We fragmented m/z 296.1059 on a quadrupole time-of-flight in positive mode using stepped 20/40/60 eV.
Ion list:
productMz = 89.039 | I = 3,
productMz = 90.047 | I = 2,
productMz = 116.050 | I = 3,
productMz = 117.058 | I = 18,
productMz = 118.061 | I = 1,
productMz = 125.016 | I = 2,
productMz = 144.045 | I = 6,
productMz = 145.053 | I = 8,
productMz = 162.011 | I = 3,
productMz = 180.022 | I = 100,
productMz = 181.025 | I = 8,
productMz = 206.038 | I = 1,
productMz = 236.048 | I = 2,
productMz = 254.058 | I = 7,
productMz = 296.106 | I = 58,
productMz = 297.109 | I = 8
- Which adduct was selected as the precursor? [M+H]+
- What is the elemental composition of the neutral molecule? C15H18ClNO3
- Predicted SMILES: CC(C)OCC(O)COc1cnc2ccc(Cl)cc2c1
